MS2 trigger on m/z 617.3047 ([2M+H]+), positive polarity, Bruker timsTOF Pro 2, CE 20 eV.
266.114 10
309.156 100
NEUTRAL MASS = 308.1485
FORMULA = C14H20N4O4
RDBE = 7
SMILES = CCc1noc(COC2CN(C(=O)C3CC(=O)N(C)C3)C2)n1
